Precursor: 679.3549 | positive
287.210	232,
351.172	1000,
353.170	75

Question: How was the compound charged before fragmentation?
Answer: [2M+Na]+
Question: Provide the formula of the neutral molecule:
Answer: C16H28N2O3S
Question: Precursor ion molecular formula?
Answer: C32H56N4NaO6S2+
Question: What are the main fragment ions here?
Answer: 287.210 C16H28N2NaO+
Question: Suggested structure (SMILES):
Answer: CC(C)CNC(=O)CN1C2CC3CCC2(CS1(=O)=O)C3(C)C
Question: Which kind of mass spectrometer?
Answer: Bruker timsTOF Pro 2
Question: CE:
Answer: 60 eV
Question: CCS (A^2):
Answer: 261.4
